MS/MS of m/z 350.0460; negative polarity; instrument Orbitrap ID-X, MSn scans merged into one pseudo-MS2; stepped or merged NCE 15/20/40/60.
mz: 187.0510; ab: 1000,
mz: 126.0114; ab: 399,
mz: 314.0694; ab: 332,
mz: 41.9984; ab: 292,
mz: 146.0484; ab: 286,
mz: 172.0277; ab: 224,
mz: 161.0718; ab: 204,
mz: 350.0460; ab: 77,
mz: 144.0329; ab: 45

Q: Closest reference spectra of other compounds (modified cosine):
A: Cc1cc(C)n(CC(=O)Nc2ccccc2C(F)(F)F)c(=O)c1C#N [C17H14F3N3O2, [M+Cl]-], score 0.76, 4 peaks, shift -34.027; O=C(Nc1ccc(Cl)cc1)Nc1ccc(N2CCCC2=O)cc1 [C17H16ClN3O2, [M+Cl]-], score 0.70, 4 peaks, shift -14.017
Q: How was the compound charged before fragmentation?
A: [M+Cl]-
Q: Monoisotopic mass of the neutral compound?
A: 315.0775
Q: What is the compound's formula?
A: C16H14ClN3O2
Q: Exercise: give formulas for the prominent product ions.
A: 314.0694 C16H13ClN3O2-; 187.0510 C10H7N2O2-; 161.0718 C9H9N2O-; 126.0114 C6H5ClN-; 41.9984 CNO-
Q: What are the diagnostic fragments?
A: 41.9984 = cyanate
Q: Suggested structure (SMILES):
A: CN1C(=O)Cc2cc(NC(=O)Nc3cccc(Cl)c3)ccc21
